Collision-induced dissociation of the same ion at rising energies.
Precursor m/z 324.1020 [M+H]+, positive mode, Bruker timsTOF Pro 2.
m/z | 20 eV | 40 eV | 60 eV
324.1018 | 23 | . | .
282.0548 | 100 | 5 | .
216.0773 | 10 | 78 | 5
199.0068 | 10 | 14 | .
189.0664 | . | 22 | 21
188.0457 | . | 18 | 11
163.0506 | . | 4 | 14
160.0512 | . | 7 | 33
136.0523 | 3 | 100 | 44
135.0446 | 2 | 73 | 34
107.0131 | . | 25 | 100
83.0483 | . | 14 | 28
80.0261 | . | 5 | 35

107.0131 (C6H3O2+) becomes the base peak at high energy, while 282.0548 (C11H12N3O4S+) holds that role at low energy.
Main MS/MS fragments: 282.0548 C11H12N3O4S+; 199.0068 C8H7O4S+; 135.0446 C8H7O2+; 107.0131 C6H3O2+. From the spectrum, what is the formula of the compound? C14H17N3O4S. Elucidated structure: CC(C)n1nccc1NS(=O)(=O)c1ccc2c(c1)OCCO2.
